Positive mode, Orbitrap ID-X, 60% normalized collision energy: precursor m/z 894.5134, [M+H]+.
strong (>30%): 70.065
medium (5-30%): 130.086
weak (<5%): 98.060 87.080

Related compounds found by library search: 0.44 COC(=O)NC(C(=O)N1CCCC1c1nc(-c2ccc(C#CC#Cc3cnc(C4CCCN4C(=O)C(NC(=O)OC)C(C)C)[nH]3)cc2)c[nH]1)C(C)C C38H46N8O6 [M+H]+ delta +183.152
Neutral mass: 893.5051
Molecular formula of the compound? C50H67N7O8
Product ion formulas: 130.086 C6H12NO2+; 70.065 C4H8N+
Neutral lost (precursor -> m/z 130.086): C44H56N6O6
Key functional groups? amide, methoxy, aniline nitrogen, carbamate, benzene ring, pyrrolidine
Write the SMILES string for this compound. COC(=O)NC(C(=O)N1CCCC1C(=O)Nc1ccc(C2CCC(c3ccc(NC(=O)C4CCCN4C(=O)C(NC(=O)OC)C(C)C)cc3)N2c2ccc(C(C)(C)C)cc2)cc1)C(C)C
Best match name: Ombitasvir
